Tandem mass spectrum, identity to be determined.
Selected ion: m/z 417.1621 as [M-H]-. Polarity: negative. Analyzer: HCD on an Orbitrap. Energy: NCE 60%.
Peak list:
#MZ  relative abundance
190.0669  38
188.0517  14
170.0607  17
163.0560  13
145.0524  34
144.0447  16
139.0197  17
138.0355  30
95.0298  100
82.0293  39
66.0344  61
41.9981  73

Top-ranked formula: C25H23FN2O3. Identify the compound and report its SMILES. c1(-c2ccc(CNC(=O)C3CC(O)CN3C(=O)c3ccc(F)cc3)cc2)ccccc1.
